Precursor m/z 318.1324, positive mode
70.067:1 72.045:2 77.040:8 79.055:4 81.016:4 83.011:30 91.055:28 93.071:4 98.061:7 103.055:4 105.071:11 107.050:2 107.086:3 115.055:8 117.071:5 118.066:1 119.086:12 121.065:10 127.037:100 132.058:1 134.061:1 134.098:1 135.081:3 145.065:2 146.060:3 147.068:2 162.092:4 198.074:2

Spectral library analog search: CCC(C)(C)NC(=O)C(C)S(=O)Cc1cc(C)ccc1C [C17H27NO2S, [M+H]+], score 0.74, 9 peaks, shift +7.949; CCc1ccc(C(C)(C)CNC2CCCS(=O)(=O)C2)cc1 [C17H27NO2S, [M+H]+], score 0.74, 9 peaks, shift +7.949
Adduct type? [M+H]+
State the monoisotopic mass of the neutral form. 317.1239
Formulas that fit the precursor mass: C11H24ClNO7 (+3.1 ppm), C15H18F3NO3 (+3.9 ppm), C13H23N3O2S2 (+6.2 ppm), C10H25ClN3O4P (-6.3 ppm), C12H25ClFNO3S (+7.4 ppm); 45 CHNOPSFCl formulas within 10 ppm
Candidate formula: C15H18F3NO3
Write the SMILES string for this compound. Cc1ccc2c(c1)CN(C(=O)C(C)OCC(F)(F)F)CCO2
Instrument: Bruker timsTOF Pro 2
Collision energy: 60 eV
CCS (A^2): 164.9
